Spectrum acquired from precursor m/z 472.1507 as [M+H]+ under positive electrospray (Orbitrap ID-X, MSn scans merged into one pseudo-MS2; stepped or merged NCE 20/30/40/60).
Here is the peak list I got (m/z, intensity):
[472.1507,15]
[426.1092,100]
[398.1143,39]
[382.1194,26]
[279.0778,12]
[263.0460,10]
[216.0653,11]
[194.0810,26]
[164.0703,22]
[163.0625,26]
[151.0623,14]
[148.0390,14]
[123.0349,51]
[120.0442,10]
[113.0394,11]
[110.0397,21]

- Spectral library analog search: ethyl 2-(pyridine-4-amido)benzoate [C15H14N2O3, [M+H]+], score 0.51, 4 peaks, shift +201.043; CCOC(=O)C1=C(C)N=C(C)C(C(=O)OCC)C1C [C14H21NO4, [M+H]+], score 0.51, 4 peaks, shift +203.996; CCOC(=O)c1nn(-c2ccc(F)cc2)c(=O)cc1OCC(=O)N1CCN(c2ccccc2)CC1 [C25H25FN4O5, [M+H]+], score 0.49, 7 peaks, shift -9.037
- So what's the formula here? C23H22FN3O7
- Double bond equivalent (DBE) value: 14
- What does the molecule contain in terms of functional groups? ester, amide, methoxy, benzene ring, aryl fluoride
- Give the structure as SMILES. CCOC(=O)c1nn(-c2ccc(F)cc2)c(=O)cc1OCC(=O)Nc1ccc(OC)cc1OC
